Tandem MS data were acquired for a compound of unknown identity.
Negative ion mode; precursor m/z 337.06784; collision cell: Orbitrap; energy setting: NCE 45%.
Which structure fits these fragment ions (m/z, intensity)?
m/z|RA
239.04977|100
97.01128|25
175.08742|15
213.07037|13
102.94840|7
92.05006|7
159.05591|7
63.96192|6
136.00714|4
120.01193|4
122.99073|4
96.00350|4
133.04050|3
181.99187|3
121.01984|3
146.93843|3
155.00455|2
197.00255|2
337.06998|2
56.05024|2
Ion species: [M-H]-. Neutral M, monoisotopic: 338.0759. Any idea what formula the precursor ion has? C15H17N2O3S2-. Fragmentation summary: 239.04977 C10H11N2O3S-, 213.07037 C9H13N2O2S-, 97.01128 C5H5S-. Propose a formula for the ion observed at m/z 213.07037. C9H13N2O2S-. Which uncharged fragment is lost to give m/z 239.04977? C5H6S. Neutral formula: C15H18N2O3S2. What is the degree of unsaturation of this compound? 8. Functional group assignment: amide, sulfonamide, benzene ring, thiophene. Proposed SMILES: CC(C)NS(=O)(=O)c1ccc(NC(=O)Cc2cccs2)cc1.
